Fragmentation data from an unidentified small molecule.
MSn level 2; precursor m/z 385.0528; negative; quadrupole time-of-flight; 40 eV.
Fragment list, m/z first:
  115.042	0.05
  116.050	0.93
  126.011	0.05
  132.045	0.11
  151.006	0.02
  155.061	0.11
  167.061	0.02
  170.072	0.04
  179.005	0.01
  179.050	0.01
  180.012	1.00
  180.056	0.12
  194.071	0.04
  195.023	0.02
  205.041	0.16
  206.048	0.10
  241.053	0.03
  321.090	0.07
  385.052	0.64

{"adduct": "[M-H]-", "formula": "C18H15ClN4O2S", "smiles": "Cc1cc(NS(=O)(=O)c2cccc(CC#N)c2)n(-c2cccc(Cl)c2)n1"}
